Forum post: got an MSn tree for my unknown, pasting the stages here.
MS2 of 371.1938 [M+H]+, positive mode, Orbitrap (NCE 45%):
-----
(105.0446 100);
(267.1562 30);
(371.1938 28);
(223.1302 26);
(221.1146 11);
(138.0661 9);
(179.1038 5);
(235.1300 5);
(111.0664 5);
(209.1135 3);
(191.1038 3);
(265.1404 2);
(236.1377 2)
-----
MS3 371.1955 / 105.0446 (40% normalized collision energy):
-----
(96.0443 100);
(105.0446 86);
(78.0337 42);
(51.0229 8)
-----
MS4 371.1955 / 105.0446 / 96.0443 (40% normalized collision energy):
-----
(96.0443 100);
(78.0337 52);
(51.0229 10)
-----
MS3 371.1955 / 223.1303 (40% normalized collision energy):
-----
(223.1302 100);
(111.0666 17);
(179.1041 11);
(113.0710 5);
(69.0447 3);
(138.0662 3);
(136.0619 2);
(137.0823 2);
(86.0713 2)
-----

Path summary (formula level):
C17H23N8O2+, minus C11H18N6O2 gives C6H5N2+
C17H23N8O2+, minus C8H8N2O gives C9H15N6O+
Assigned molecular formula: C17H22N8O2
Proposed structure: c1(C=NNc2nc(N3CCOCC3)nc(N3CCOCC3)n2)ccccn1
